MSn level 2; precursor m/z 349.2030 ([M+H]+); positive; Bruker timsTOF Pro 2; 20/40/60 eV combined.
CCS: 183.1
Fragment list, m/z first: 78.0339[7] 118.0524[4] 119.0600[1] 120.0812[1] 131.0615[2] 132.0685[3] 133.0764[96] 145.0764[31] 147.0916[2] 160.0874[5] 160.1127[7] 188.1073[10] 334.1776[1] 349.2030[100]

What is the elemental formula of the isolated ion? C21H25N4O+. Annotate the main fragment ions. 188.1073 C12H14NO+; 160.1127 C11H14N+; 160.0874 C9H10N3+; 145.0764 C9H9N2+; 133.0764 C8H9N2+; 118.0524 C7H6N2+. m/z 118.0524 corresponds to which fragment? C7H6N2+. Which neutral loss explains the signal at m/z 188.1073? C9H11N3. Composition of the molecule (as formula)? C21H24N4O. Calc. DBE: 12. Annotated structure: Cc1nc2ccccn2c1CNC(C)c1ccc2c(c1)C(C)(C)C(=O)N2.
